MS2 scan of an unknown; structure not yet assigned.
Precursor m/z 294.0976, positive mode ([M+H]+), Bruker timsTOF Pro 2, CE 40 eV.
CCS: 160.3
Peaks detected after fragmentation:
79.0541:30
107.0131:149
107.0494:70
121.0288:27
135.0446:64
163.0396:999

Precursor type [M+H]+; M(neutral) = 294.0976 - 1.0073 = 293.0903 Da.
10 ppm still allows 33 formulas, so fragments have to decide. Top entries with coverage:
C14H15NO6 +1.3 ppm, 100%
C8H16N5O5P +4.8 ppm, 100%
C12H12FN5O3 -7.1 ppm, 100%
Rather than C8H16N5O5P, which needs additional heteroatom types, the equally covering C14H15NO6 is selected (+1.3 ppm, RDBE 8).
Key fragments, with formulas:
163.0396 C9H7O3+, loss of C5H9NO3
135.0446 C8H7O2+, loss of C6H9NO4
107.0494 C7H7O+, loss of C7H9NO5
107.0131 C6H3O2+, loss of C8H13NO4
79.0541 C6H7+, loss of C8H9NO6
Pretty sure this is 4-(2,3-dihydro-1,4-benzodioxine-5-carbonyl)morpholine-2-carboxylic acid, C14H15NO6, SMILES O=C(O)C1CN(C(=O)c2cccc3c2OCCO3)CCO1.
